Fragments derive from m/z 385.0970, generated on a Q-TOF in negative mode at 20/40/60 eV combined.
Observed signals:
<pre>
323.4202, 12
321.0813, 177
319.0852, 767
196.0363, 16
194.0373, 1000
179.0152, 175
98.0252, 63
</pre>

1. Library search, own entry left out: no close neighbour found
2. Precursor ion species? [M+HCOO]-
3. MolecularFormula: C16H18ClFN2O3
4. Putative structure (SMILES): CC(C)(C(=O)NCCN1C(=O)CCC1=O)c1ccc(Cl)cc1F
